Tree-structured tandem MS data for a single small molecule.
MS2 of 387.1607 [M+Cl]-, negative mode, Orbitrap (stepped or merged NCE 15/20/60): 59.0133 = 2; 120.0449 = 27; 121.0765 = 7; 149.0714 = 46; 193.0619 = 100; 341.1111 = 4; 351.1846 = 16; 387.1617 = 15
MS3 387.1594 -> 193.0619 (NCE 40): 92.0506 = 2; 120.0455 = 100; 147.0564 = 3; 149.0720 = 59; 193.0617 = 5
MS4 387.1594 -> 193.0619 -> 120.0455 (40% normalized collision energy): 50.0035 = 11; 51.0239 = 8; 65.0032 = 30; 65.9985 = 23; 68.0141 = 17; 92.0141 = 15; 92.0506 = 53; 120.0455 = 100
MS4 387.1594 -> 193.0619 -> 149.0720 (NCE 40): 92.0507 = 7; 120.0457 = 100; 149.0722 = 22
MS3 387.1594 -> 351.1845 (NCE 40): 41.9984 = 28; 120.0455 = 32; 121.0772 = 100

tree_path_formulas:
C20H24ClN4O2- -(ClH)-> C20H23N4O2-
- Best-fit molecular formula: C20H24N4O2
- Give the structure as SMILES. O=C(NC1CCCN(C(=O)c2ccccc2)C1)c1n[nH]c2c1CCCC2
